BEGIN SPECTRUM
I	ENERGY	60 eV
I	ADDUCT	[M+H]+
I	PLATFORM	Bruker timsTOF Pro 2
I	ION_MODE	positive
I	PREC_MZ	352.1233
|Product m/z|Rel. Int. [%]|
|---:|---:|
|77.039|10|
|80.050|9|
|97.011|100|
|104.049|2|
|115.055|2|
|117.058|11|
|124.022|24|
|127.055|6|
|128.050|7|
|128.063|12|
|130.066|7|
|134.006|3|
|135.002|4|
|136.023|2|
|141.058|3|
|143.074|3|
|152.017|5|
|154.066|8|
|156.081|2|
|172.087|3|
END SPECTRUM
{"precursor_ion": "C18H18N5OS+", "fragments": "152.017 C7H6NOS+, 135.002 C6H3N2S+, 134.006 C7H4NS+, 124.022 C6H6NS+, 77.039 C6H5+", "formula": "C18H17N5OS", "smiles": "O=C(c1scnc1C1CC1)N1CCc2c(nnn2-c2ccccc2)C1"}
